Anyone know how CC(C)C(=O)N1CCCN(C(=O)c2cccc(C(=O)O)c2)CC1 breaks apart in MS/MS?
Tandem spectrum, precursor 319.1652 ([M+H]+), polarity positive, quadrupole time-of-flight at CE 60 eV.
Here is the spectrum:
strong (>30%): 149.024 [C8H5O3+] 121.029 [C7H5O2+]
medium (5-30%): 133.030 [C8H5O2+] 105.034 [C7H5O+] 93.034 [C6H5O+]
weak (<5%): 103.018 [C7H3O+] 77.040 [C6H5+]
Collision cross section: 168.7
